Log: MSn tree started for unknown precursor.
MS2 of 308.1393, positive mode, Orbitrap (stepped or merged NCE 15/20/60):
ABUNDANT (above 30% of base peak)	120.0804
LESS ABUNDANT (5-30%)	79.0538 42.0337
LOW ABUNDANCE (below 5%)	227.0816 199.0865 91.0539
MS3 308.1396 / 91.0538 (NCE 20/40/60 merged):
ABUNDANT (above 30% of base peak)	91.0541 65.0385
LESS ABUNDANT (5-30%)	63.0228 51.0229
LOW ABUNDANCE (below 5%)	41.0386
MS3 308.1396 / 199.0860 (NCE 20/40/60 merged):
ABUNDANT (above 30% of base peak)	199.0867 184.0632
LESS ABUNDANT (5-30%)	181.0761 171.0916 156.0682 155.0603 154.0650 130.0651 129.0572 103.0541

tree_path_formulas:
C18H18N3O2+, minus C11H11N3O2 gives C7H7+
C18H18N3O2+, minus C6H7NO gives C12H11N2O+
Ion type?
[M+H-H2O]+
Write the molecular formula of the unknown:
C18H19N3O3
What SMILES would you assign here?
Cn1cccc1C(O)CCNC(=O)c1cc(-c2ccccc2)on1
